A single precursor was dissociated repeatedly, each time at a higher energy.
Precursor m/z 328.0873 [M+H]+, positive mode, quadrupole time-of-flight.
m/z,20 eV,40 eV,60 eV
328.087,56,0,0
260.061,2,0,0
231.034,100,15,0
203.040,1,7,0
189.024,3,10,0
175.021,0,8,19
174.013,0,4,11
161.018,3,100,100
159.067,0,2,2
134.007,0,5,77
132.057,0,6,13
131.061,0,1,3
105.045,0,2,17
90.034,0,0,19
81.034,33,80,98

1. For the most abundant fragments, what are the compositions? 231.034 C10H7N4OS+; 174.013 C8H4N3S+; 134.007 C7H4NS+; 90.034 C6H4N+; 81.034 C5H5O+
2. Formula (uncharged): C15H13N5O2S
3. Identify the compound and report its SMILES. n1nc2[nH]c3ccccc3n2c1SCC(=O)NCc1ccco1
